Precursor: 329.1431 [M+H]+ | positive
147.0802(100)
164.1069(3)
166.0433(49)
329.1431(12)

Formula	C17H20N4OS
Fragments	166.0433 C7H8N3S+, 164.1069 C10H14NO+, 147.0802 C10H11O+
Name	N-[(4,6-dimethylpyrimidin-2-yl)carbamothioyl]-4-(propan-2-yl)benzamide
Smiles	c1cc(C(C)C)ccc1C(=O)NC(=S)Nc1nc(C)cc(C)n1
Instrument	Orbitrap ID-X
Collision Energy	20% (normalized)
